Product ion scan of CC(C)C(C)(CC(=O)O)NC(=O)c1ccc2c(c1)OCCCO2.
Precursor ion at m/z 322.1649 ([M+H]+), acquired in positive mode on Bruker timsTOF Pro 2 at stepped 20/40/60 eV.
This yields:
# m/z | Relative
121.0295 | 5
137.0246 | 4
149.0244 | 9
151.0762 | 3
177.0553 | 100
194.0820 | 8
304.1559 | 3
322.1655 | 3
CCS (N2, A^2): 178.3
